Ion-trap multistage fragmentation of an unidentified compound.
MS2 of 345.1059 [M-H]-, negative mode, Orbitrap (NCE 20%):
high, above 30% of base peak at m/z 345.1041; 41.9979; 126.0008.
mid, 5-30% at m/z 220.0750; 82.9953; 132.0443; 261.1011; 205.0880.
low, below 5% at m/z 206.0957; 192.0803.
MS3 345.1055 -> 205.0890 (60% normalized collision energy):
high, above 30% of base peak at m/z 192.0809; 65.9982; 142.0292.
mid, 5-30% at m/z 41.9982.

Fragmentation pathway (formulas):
C21H17N2OS- -(C6H6NOS)-> C15H11N-
Which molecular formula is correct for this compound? C21H18N2OS. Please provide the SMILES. c1cccc(C(CNC(=O)c2cccs2)c2c[nH]c3ccccc23)c1. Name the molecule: N-[2-(1H-indol-3-yl)-2-phenylethyl]thiophene-2-carboxamide.
